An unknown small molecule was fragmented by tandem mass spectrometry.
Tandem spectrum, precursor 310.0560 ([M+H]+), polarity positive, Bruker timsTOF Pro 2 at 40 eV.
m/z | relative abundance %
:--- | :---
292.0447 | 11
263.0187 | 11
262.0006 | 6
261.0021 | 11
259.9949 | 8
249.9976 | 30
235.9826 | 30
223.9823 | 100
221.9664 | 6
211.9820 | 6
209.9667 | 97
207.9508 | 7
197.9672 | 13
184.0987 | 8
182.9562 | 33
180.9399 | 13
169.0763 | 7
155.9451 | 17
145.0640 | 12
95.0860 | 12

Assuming [M+H]+, what neutral mass results? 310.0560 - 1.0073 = 309.0487 Da.
Elemental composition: C13H16BrN3O, +3.4 ppm, RDBE 7.
The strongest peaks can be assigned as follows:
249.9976 C10H9BrN3+, loss of C3H8O
235.9826 C9H7BrN3+, loss of C4H10O
223.9823 C8H7BrN3+, loss of C5H10O
209.9667 C7H5BrN3+, loss of C6H12O
197.9672 C6H5BrN3+, loss of C7H12O
182.9562 C6H4BrN2+, loss of C7H13NO
155.9451 C5H3BrN+, loss of C8H14N2O
Product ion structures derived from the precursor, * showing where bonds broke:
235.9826 *C(C)CN(*)c1ncc(Br)cc1C#N
223.9823 *CN(C*)c1ncc(Br)cc1C#N
197.9672 *N(*)c1ncc(Br)cc1C#N
182.9562 *c1ncc(Br)cc1C#N
Formula C13H16BrN3O - structure CC1CC(CO)CN(c2ncc(Br)cc2C#N)C1.
